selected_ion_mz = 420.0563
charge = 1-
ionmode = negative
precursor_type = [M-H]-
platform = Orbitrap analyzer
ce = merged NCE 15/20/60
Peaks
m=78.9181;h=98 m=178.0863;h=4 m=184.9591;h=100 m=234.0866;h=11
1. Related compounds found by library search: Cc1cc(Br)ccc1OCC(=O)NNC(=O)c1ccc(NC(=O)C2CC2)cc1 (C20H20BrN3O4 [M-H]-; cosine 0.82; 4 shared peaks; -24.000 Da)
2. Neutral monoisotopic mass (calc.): 421.0637
3. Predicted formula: C18H20BrN3O4
4. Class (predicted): Phenol ethers
5. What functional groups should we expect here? amide, benzene ring, furan, aryl bromide
6. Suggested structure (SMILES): CC(CC(=O)NCc1ccco1)=NNC(=O)COc1ccc(C)cc1Br
